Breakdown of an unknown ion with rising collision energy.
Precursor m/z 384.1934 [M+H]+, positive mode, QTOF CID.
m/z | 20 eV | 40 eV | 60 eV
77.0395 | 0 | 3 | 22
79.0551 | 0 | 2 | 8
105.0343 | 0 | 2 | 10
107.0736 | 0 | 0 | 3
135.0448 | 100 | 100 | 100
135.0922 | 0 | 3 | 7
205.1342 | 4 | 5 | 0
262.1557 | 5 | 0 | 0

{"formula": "C21H25N3O4", "smiles": "CCCC(=O)Nc1cccc(NCC(=O)NCc2ccc3c(c2)OCO3)c1C"}
